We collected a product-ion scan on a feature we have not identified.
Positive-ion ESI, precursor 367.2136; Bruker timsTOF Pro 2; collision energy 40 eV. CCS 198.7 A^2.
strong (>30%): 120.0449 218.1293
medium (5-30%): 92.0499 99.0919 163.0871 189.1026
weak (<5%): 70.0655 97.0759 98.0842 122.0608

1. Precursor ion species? [M+H]+
2. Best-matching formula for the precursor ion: C21H27N4O2+
3. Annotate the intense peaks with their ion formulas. 218.1293 C12H16N3O+, 163.0871 C9H11N2O+, 120.0449 C7H6NO+, 99.0919 C5H11N2+, 92.0499 C6H6N+
4. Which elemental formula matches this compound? C21H26N4O2
5. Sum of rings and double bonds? 11
6. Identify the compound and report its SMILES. Cc1ccc(C(=O)N2CCN(CC(=O)Nc3c(C)cccc3C)CC2)cn1
7. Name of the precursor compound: N-(2,6-dimethylphenyl)-2-[4-(6-methylpyridine-3-carbonyl)piperazin-1-yl]acetamide
